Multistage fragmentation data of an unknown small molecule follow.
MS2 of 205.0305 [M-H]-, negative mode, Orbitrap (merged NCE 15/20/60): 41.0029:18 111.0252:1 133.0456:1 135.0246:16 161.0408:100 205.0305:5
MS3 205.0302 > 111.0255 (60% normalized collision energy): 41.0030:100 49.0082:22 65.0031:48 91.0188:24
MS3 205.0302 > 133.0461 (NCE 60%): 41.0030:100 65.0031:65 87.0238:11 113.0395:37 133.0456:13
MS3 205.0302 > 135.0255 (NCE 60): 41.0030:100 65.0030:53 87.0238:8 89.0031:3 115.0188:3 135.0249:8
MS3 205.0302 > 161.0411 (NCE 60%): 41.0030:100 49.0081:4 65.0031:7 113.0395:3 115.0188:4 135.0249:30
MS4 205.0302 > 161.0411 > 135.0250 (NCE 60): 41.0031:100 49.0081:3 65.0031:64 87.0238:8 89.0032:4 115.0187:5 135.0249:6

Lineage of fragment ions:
C11H6FO3- -(C2O3)-> C9H6F-
C11H6FO3- -(CO2)-> C10H6FO- -(C2H2)-> C8H4FO-
1. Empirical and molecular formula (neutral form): C11H7FO3
2. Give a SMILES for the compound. O=C(O)c1occc1-c1ccc(F)cc1
